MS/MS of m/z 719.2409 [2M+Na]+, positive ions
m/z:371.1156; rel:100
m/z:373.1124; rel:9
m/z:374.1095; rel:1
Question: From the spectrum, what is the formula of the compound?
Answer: C16H20N4O3S
Question: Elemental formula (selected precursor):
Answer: C32H40N8NaO6S2+
Question: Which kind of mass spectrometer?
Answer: Bruker timsTOF Pro 2
Question: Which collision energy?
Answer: 40 eV
Question: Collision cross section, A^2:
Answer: 248.5
